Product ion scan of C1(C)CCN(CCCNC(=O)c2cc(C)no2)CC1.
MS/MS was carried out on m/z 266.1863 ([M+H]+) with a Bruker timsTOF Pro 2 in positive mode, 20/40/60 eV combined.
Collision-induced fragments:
#mz | Intensity [%] | assignment
82.028 | 40 | C4H4NO+
100.112 | 9 | C6H14N+
110.024 | 67 | C5H4NO2+
112.112 | 4 | C7H14N+
139.050 | 23 | C6H7N2O2+
167.082 | 54 | C8H11N2O2+
266.187 | 100 | C14H24N3O2+
CCS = 163.9
